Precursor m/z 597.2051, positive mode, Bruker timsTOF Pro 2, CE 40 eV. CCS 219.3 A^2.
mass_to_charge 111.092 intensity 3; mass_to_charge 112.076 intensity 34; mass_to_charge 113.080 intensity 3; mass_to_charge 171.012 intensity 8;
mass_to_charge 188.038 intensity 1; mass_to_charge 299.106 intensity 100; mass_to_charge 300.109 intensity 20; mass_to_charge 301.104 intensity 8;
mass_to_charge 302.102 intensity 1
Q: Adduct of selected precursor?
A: [2M+H]+
Q: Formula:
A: C13H18N2O4S
Q: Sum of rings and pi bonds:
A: 6
Q: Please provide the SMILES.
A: COc1ccccc1S(=O)(=O)NC1CCN(C)C(=O)C1
